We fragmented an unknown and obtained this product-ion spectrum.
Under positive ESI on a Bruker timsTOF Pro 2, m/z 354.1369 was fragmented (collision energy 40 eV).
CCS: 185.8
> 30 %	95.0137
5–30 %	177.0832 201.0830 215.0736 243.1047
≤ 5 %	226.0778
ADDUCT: [M+H]+
FORMULA: C18H16FN5O2
SMILES: N#Cc1c(CCCNC(=O)c2ccoc2)nn(-c2ccc(F)cc2)c1N
